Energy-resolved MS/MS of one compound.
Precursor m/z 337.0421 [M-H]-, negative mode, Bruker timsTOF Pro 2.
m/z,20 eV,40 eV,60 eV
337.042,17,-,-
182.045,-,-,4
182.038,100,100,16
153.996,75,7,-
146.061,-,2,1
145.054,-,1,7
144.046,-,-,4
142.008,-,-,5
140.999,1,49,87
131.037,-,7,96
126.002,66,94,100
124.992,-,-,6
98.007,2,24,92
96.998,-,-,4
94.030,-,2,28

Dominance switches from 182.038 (C9H9ClNO-) to 126.002 (C5H4NOS-) across the collision energy range.
1. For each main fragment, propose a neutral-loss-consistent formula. 182.038 C9H9ClNO-; 153.996 C6H4NO2S-; 126.002 C5H4NOS-; 98.007 C4H4NS-; 94.030 C5H4NO-
2. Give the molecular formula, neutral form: C15H15ClN2O3S
3. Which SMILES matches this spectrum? Cc1csc(=O)n1CC(=O)N1CC(C)Oc2c(Cl)cccc21
